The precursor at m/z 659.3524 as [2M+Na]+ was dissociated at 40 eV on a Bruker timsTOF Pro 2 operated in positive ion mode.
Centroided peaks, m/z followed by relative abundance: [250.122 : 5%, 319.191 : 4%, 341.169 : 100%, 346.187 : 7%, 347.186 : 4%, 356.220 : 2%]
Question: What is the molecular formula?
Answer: C15H22N6O2
Question: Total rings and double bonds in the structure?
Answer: 8
